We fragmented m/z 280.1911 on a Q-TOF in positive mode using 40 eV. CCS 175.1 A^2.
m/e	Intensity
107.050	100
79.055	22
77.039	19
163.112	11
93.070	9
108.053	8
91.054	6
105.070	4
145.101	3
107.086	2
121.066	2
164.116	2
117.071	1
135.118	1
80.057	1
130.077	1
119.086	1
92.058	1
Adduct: [M+H]+
Which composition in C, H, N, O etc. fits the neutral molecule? C16H25NO3
Top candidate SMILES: CC(C)COc1cccc(CNC(C(=O)O)C(C)C)c1
